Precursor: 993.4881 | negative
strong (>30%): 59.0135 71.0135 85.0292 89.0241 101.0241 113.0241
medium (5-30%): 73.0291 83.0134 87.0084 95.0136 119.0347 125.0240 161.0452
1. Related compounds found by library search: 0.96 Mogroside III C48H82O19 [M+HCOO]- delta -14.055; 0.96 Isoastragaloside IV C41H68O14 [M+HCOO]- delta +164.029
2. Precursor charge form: [M+HCOO]-
3. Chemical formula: C46H76O20
4. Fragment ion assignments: 101.0241 C4H5O3-; 89.0241 C3H5O3-; 85.0292 C4H5O2-; 71.0135 C3H3O2-; 59.0135 C2H3O2-
5. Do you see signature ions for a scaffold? 113.0241 = hexuronic-acid or hexose ring fragment; 59.0135 = acetate or sugar cross-ring ion
6. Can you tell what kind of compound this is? Lipids and lipid-like molecules > Steroids and steroid derivatives > Steroidal glycosides
7. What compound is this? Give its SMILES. CC(C)=C(C)CC(O)C(C)C1CCC2C3C4OC4C4(O)CC(OC5OC(CO)C(OC6OC(CO)C(OC7OC(CO)C(O)C(O)C7O)C(O)C6O)C(O)C5O)CC(O)C4(C)C3CCC12C
8. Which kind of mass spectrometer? Orbitrap ID-X
9. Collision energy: stepped or merged NCE 15/20/60
